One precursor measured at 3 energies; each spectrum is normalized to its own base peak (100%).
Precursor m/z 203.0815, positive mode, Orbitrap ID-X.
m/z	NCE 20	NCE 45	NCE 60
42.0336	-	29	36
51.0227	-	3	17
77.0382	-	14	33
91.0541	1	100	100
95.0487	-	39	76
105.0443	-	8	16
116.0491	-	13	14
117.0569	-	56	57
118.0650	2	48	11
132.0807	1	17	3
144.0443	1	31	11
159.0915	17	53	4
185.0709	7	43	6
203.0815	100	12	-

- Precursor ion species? [M+H]+
- Main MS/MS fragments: 185.0709 C11H9N2O+, 159.0915 C10H11N2+, 77.0382 C6H5+
- Composition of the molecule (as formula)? C11H10N2O2
- Give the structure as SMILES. c1cccc(-n2cc(C(=O)O)c(C)n2)c1
